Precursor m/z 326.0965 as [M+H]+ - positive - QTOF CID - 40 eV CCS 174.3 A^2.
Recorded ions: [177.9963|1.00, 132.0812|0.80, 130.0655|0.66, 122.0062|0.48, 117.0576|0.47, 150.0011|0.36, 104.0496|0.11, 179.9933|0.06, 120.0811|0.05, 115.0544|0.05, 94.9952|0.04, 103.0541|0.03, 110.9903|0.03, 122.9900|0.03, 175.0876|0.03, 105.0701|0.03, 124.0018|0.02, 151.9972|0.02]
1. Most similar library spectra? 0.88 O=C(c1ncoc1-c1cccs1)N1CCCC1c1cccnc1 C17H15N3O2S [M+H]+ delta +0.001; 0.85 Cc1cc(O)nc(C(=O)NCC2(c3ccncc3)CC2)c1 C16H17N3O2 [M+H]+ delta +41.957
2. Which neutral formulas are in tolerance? C13H18ClF2NO4 (-0.1 ppm), C17H15N3O2S (+2.2 ppm), C17H12FN3O3 (+9.1 ppm), C9H13F6N3O3 (+9.6 ppm); 66 CHNOPSFCl formulas within 10 ppm
3. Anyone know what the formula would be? C17H15N3O2S
4. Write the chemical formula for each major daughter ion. 177.9963 C8H4NO2S+, 132.0812 C9H10N+, 130.0655 C9H8N+, 122.0062 C6H4NS+, 117.0576 C8H7N+
5. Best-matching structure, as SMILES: O=C(NCC1(c2ccncc2)CC1)c1ncoc1-c1cccs1
6. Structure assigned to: N-{[1-(pyridin-4-yl)cyclopropyl]methyl}-5-(thiophen-2-yl)-1,3-oxazole-4-carboxamide
